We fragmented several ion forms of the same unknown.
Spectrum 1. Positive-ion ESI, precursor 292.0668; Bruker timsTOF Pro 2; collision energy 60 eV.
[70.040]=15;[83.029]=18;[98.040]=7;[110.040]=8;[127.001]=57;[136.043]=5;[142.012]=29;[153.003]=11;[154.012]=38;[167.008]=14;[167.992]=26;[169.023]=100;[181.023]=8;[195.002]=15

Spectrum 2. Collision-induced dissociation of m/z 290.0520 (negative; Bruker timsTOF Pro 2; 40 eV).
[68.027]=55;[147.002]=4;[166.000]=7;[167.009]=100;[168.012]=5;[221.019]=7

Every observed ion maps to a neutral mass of 291.0595 from 292.0668 as [M+H]+; 291.0593 from 290.0520 as [M-H]-.
FORMULA: C12H10FN5OS
FRAGMENTS: from the [M-H]- precursor, 221.019 C10H6FN2OS-; 167.009 C7H4FN2S-; 166.000 C7H3FN2S-; 147.002 C7H3N2S-; 68.027 C2H2N3-
SMILES: O=C(CCn1cncn1)Nc1nc2ccc(F)cc2s1
NAME: N-(6-fluoro-1,3-benzothiazol-2-yl)-3-(1H-1,2,4-triazol-1-yl)propanamide
